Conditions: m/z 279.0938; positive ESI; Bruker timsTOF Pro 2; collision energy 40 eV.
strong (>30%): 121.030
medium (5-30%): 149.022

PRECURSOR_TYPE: [M+H]+
Which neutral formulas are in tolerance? C14H12F2N2O2 (-0.6 ppm), C6H14ClF3N6O (-1.6 ppm), C6H16F2N4O4S (+1.8 ppm), C8H17ClF2N2O4 (+7.3 ppm), C6H17ClF2N6S (-9.6 ppm); 37 CHNOPSFCl formulas within 10 ppm
Top-ranked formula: C14H12F2N2O2
Which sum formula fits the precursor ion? C14H13F2N2O2+
Which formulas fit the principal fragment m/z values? 121.030 C7H5O2+
What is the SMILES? O=C(NCc1ccncc1)c1cccc(OC(F)F)c1
Any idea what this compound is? 3-(difluoromethoxy)-N-[(pyridin-4-yl)methyl]benzamide
